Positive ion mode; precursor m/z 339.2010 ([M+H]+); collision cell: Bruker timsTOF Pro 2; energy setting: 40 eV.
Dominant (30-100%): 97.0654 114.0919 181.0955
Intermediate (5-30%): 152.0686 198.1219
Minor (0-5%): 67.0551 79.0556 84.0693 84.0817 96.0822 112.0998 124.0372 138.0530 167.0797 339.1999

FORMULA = C14H25F3N4O2
FRAGMENTS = 181.0955 C7H12F3N2+; 114.0919 C6H12NO+; 97.0654 C6H9O+
GROUPS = amide, primary amine, secondary amine, tertiary amine, piperazine, trifluoromethyl
SMILES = NC(C(=O)NCC(N1CCNCC1)C(F)(F)F)C1CCOCC1
